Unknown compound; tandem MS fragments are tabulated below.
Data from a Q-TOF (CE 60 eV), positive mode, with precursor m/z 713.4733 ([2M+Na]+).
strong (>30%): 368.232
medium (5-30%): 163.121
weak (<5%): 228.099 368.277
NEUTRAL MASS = 345.2416
PRECURSOR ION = C40H62N6NaO4+
FRAGMENTS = 368.232 C20H31N3NaO2+; 228.099 C12H15NNaO2+; 163.121 C8H16N2Na+
FORMULA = C20H31N3O2
RDBE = 7
GROUPS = tertiary amine, urea, benzene ring, pyrrolidine
SMILES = CC(C)COc1ccccc1CNC(=O)N1CCC(N2CCCC2)C1
